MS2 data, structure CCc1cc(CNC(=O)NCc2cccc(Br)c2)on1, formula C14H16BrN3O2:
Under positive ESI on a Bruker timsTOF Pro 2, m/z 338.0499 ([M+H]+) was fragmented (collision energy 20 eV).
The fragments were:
Mz 72.045 Int 18 C3H6NO+; Mz 99.056 Int 3 C4H7N2O+; Mz 110.061 Int 39 C6H8NO+; Mz 125.035 Int 12 C5H5N2O2+; Mz 125.072 Int 3 C6H9N2O+; Mz 127.087 Int 72 C6H11N2O+; Mz 153.066 Int 25 C7H9N2O2+; Mz 168.965 Int 26 C7H6Br+; Mz 185.993 Int 3 C7H9BrN+; Mz 228.998 Int 10 C8H10BrN2O+; Mz 338.050 Int 100 C14H17BrN3O2+
Collision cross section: 161.9
